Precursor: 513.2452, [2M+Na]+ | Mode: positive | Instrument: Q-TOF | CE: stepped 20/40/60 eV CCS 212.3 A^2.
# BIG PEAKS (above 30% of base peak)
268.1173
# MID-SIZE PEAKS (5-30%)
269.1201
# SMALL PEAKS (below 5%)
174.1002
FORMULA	C12H15N5O
RDBE	8
SMILES	O=C(c1cc[nH]n1)N1CCCC1Cn1cccn1
